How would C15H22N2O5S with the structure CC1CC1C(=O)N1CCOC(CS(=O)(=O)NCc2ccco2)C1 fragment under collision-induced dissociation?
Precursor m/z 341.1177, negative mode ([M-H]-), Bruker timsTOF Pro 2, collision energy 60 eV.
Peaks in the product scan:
|Peak m/z|INTENSITY|
|:---|:---|
|63.9630|100|
|67.0186|6|
|77.9654|14|
|78.9871|9|
|79.9809|4|
|80.9647|5|
|84.0106|5|
|86.9913|6|
|94.0316|14|
|98.0611|5|
|99.0455|74|
|114.9853|27|
|140.0716|23|
|141.9970|8|
|152.0713|16|
|160.0080|9|
